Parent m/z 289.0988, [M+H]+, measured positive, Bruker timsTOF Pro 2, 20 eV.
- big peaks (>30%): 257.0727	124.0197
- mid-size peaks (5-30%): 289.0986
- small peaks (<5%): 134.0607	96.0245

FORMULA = C15H13FN2O3
PRECURSOR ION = C15H14FN2O3+
SMILES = COC(=O)c1ccccc1N(C)C(=O)c1cncc(F)c1
